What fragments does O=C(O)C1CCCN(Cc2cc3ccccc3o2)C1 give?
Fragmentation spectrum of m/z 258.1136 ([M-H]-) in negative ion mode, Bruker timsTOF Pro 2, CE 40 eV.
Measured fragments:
> mass 107.050 | height 24 | annotation C7H7O-
> mass 108.082 | height 222 | annotation C7H10N-
> mass 117.034 | height 999 | annotation C8H5O-
> mass 144.044 | height 124 | annotation C9H6NO-
> mass 214.124 | height 122 | annotation C14H16NO-
